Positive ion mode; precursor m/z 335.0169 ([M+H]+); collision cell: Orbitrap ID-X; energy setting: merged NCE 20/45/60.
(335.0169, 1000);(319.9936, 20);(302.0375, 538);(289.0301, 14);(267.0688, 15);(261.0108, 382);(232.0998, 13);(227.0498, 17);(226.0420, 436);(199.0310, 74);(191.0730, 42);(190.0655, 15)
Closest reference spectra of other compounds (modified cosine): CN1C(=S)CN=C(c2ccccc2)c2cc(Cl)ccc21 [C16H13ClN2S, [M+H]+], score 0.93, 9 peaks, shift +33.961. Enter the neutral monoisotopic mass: 334.0098. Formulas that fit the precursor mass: C11H3FN6O6 (-0.6 ppm), C16H12Cl2N2S (-0.6 ppm), C8H12F2N2O6S2 (-2.6 ppm); 56 CHNOPSFCl formulas within 5 ppm. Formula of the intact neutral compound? C16H12Cl2N2S. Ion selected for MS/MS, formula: C16H13Cl2N2S+. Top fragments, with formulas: 261.0108 C14H9Cl2N+, 226.0420 C14H9ClN+, 191.0730 C14H9N+. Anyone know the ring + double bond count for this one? 11. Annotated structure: CN1C(=S)CN=C(c2ccccc2Cl)c2cc(Cl)ccc21.
